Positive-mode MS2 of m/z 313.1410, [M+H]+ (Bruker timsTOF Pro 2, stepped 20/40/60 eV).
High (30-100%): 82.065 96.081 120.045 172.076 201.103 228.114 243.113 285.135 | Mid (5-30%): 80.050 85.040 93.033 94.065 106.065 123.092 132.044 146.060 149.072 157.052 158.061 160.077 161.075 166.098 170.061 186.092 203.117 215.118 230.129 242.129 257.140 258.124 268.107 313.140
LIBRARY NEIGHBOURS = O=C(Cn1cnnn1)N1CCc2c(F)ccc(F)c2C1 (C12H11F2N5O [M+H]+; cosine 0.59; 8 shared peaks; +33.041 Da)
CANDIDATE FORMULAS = C15H16N6O2 (+0.8 ppm), C17H22F2OS (-7.1 ppm), C23H17F (+7.4 ppm); 39 CHNOPSFCl formulas within 10 ppm
FORMULA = C15H16N6O2
FRAGMENTS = 243.113 C14H15N2O2+, 201.103 C12H13N2O+, 186.092 C12H12NO+, 172.076 C11H10NO+, 160.077 C10H10NO+, 120.045 C7H6NO+, 96.081 C6H10N+, 82.065 C5H8N+
RDBE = 11
SMILES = O=C(Cn1cnnn1)N1CCC(c2nc3ccccc3o2)CC1
NAME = 1-[4-(1,3-benzoxazol-2-yl)piperidin-1-yl]-2-(1H-1,2,3,4-tetrazol-1-yl)ethan-1-one
